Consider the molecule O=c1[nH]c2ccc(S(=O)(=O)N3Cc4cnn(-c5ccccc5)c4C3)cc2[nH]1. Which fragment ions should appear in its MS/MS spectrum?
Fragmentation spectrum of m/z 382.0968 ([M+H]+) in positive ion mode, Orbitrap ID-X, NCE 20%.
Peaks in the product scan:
SMALL	83.060, 279.055
MEDIUM	157.076 [C10H9N2+], 184.087 [C11H10N3+], 185.095
LARGE	382.097 [C18H16N5O3S+]
